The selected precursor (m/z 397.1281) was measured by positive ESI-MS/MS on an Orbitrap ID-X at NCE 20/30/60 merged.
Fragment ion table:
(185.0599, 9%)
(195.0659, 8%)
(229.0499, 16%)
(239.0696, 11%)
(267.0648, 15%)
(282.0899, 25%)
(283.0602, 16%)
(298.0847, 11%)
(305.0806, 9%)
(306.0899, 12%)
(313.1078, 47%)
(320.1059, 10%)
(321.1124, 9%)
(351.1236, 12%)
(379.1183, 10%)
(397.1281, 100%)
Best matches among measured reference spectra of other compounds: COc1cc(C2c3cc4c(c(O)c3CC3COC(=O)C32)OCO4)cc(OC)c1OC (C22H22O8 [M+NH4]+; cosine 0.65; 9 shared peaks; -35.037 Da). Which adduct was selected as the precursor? [M+H-H2O]+. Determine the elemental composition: C22H22O8. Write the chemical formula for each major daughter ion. 351.1236 C21H19O5+, 313.1078 C18H17O5+, 306.0899 C19H14O4+, 298.0847 C17H14O5+, 283.0602 C16H11O5+, 282.0899 C17H14O4+, 267.0648 C16H11O4+, 229.0499 C13H9O4+. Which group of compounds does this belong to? Lignan lactones / Podophyllotoxins. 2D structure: COc1cc(C2c3cc4c(cc3C(O)C3COC(=O)C23)OCO4)cc(OC)c1OC. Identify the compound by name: (-)-epipodophyllotoxin. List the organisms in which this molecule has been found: Sinopodophyllum hexandrum, Podophyllum peltatum, Dysosma pleiantha, Linum flavum, among others.
